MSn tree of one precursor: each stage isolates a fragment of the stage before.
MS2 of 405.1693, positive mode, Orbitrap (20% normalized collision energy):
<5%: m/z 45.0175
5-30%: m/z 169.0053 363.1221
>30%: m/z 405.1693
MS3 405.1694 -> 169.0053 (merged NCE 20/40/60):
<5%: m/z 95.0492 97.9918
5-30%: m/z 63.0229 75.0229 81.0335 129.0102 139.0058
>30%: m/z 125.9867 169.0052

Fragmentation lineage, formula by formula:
C20H26ClN4O3+ -(C12H20N4O)-> C8H6ClO2+
Which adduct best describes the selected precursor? [M+H]+
Anyone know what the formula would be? C20H25ClN4O3
Annotation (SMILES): CCCOc1cc(N2CCN(C(=O)c3cc(Cl)ccc3OC)CC2)nc(C)n1
